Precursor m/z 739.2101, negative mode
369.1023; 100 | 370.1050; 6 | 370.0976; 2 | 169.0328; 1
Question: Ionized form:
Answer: [2M-H]-
Question: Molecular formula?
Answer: C18H18N4O3S
Question: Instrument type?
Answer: Bruker timsTOF Pro 2
Question: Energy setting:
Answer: stepped 20/40/60 eV
Question: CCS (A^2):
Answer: 277.3
